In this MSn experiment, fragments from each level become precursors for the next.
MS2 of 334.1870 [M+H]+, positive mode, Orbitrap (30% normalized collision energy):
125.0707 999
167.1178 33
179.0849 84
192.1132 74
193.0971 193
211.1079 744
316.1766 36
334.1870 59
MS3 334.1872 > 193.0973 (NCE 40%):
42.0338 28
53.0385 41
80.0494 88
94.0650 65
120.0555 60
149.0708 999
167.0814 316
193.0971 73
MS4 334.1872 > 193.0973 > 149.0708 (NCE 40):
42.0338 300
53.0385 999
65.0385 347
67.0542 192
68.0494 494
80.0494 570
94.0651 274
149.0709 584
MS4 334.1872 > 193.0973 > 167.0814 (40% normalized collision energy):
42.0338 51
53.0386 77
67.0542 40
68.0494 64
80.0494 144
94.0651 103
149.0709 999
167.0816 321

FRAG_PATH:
C16H24N5O3+ -(C6H11N3O)-> C10H13N2O2+ -(C2H4O)-> C8H9N2O+
C16H24N5O3+ -(C6H11N3O)-> C10H13N2O2+ -(C2H2)-> C8H11N2O2+
formula	C16H23N5O3
smiles	C1(C)=NNC(=O)C1CCNC(=O)c1nn(C)c2c1CC(C)OC2C
